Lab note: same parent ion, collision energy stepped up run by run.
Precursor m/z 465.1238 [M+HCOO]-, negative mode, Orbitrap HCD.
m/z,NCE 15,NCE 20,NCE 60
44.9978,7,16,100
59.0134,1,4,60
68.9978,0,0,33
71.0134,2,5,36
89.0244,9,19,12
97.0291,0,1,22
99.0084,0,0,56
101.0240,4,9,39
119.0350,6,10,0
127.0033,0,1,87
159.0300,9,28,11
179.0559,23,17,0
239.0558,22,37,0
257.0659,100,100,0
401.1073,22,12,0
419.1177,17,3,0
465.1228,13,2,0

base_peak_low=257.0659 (C11H13O7-); base_peak_high=44.9978 (CHO2-)
fragments: 419.1177 C17H23O12-, 401.1073 C17H21O11-, 257.0659 C11H13O7-, 239.0558 C11H11O6-, 179.0559 C6H11O6-, 159.0300 C6H7O5-, 127.0033 C5H3O4-, 119.0350 C4H7O4-
formula: C17H24O12
np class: Terpenoids; Monoterpenoids
smiles: COC(=O)C1=COC(OC2OC(CO)C(O)C(O)C2O)C2C3(C)OC3C(O)C12O
name: Sesamoside
reported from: Sesamum angolense, Phlomoides tuberosa, Phlomoides rotata, Phlomoides younghushandii and 2 more
